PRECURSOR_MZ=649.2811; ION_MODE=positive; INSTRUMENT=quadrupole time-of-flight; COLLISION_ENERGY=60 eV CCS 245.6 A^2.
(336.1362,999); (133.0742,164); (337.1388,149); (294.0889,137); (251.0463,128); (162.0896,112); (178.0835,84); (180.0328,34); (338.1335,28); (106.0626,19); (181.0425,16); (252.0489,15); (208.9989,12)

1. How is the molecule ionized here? [2M+Na]+
2. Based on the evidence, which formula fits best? C14H23N3O3S
3. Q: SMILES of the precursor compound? CC(C)n1ccnc1S(=O)(=O)C(C)C(=O)N1CCCCC1
